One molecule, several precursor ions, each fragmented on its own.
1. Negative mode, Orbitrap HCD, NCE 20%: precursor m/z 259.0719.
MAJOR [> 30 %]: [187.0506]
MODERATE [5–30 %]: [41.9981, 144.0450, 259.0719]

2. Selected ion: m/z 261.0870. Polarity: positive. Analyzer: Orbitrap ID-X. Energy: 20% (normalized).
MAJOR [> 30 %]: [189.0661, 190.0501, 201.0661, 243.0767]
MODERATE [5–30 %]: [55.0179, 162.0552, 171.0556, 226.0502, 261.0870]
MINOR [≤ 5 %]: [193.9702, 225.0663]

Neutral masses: 260.0792 from 259.0719 as [M-H]-; 260.0797 from 261.0870 as [M+H]+.
- Molecular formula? C13H12N2O4
- Which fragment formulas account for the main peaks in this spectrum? from the [M+H]+ precursor, 243.0767 C13H11N2O3+, 226.0502 C13H8NO3+, 201.0661 C11H9N2O2+, 189.0661 C10H9N2O2+, 171.0556 C10H7N2O+
- Report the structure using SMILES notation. c1cccc2cc(C(=O)NCCC(=O)O)[nH]c(=O)c12
